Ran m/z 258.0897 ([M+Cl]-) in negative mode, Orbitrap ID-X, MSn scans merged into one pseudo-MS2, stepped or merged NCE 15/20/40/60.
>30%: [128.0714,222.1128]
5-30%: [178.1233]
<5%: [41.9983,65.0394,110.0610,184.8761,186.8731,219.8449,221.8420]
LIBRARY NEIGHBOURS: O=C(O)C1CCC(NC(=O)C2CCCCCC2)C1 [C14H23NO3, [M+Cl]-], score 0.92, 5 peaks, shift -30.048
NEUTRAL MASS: 223.1208
FORMULA: C12H17NO3
FRAGMENTS: 222.1128 C12H16NO3-, 178.1233 C11H16NO-, 128.0714 C6H10NO2-
GROUPS: carboxylic acid; amide
SMILES: O=C(NC1(C(=O)O)CCCC1)C1CC=CC1
